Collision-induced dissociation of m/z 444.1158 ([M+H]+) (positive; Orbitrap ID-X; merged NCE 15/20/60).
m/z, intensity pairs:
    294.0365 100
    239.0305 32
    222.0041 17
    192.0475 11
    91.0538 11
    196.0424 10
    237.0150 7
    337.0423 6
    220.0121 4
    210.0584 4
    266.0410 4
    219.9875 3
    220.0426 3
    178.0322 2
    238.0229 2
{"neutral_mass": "443.1086", "fragments": "294.0365 C12H12N3O2S2+, 239.0305 C10H11N2OS2+, 222.0041 C10H8NOS2+", "formula": "C20H21N5O3S2", "rdbe": "13", "smiles": "Nn1c(SCC(=O)NC(=O)NCc2ccccc2)nc2sc3c(c2c1=O)CCCC3", "name": "N-{[(3-amino-4-oxo-3,4,5,6,7,8-hexahydro[1]benzothieno[2,3-d]pyrimidin-2-yl)sulfanyl]acetyl}-N'-benzylurea"}
